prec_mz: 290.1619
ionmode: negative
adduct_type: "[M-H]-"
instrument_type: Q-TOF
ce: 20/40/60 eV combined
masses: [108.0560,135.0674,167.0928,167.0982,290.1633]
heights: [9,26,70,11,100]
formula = C14H21N5O2
smiles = CCc1noc(C)c1CN1CC(OC)C(c2c[nH]nn2)C1
